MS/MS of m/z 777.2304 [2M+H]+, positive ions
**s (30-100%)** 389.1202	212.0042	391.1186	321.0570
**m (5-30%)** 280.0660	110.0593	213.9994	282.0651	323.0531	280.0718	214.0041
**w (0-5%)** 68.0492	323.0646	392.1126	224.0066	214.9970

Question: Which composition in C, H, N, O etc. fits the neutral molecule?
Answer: C19H21ClN4OS
Question: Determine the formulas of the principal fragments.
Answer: 389.1202 C19H22ClN4OS+, 321.0570 C14H14ClN4OS+, 212.0042 C8H7ClN3S+, 110.0593 C6H8NO+
Question: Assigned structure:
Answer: Cc1noc(C)c1CSc1nnc(-c2ccccc2Cl)n1C1CCCC1
Question: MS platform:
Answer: Bruker timsTOF Pro 2
Question: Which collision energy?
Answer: 20/40/60 eV combined
Question: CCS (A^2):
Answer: 265.3
